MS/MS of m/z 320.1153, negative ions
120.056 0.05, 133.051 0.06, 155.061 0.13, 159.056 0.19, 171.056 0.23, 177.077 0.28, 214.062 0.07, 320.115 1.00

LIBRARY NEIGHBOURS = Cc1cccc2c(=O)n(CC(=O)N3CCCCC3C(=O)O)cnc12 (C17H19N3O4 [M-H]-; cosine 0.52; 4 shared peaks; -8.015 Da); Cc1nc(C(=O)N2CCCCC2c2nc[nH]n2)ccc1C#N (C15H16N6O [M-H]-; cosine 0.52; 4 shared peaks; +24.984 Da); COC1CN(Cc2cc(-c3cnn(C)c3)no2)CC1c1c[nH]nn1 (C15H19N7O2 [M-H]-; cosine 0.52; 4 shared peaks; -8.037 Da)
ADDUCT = [M-H]-
CANDIDATE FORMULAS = C17H15N5O2 (0.0 ppm), C14H19ClF3N3 (+1.9 ppm), C8H21ClFN5O5 (+3.3 ppm); 22 CHNOPSFCl formulas within 5 ppm
FORMULA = C17H15N5O2
FRAGMENTS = 177.077 C8H9N4O-, 171.056 C10H7N2O-, 159.056 C9H7N2O-, 155.061 C10H7N2-, 133.051 C6H5N4-
SMILES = Cn1cccc1-c1noc(CNC(=O)c2ccc3[nH]ccc3c2)n1
INSTRUMENT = Orbitrap ID-X
COLLISION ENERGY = 20% (normalized)
